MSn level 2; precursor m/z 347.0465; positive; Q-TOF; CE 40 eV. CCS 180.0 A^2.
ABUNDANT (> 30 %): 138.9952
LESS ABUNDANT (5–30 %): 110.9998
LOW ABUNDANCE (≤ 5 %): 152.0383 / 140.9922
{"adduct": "[M+H]+", "neutral_mass": "346.0390", "candidate_formulas": "C13H15ClN2O5S (+0.6 ppm), C11H12Cl2F4N4 (+4.9 ppm), C10H15FO10S (+6.4 ppm); 135 CHNOPSFCl formulas within 10 ppm", "formula": "C13H15ClN2O5S", "smiles": "O=C(CNC(=O)c1ccccc1Cl)NC1CS(=O)(=O)CC1O"}
